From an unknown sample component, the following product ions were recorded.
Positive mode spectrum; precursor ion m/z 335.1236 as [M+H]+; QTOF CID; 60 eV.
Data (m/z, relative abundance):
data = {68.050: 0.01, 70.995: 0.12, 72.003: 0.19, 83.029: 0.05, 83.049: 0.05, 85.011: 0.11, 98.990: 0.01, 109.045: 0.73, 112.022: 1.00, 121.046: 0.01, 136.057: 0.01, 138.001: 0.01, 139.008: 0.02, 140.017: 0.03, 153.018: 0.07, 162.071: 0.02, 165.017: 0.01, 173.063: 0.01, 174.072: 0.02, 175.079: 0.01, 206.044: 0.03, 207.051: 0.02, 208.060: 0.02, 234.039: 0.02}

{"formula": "C17H19FN2O2S", "smiles": "Cc1nc(Cc2ccc(F)cc2)sc1C(=O)NCC1CCOC1", "name": "2-[(4-fluorophenyl)methyl]-4-methyl-N-[(oxolan-3-yl)methyl]-1,3-thiazole-5-carboxamide"}
